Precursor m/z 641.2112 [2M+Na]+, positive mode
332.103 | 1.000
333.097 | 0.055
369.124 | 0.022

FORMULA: C17H15N3O3
INSTRUMENT: Bruker timsTOF Pro 2
COLLISION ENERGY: 20 eV
CCS: 234.2
